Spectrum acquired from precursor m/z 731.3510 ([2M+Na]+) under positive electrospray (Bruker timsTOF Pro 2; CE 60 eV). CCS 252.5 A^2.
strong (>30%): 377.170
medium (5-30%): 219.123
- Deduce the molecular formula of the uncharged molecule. C18H22N6O2
- Fragment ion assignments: 377.170 C18H22N6NaO2+; 219.123 C9H16N4NaO+
- Annotation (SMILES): n1c(N)ccn1CC1CC(OC)CN1C(=O)Cn1cc2ccccc2n1
